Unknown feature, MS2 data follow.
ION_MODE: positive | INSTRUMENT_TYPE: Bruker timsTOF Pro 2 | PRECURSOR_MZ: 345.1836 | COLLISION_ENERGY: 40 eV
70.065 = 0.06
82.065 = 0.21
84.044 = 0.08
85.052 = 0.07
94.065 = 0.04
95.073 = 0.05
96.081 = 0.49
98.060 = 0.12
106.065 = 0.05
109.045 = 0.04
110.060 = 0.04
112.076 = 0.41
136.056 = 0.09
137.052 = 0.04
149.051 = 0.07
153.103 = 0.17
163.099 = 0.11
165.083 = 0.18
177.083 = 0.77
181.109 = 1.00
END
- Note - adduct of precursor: [M+H]+
- Chemical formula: C17H21FN6O
- Which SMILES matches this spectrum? CCn1c(CN2CCC(O)(Cn3ccnn3)C2)nc2c(F)cccc21
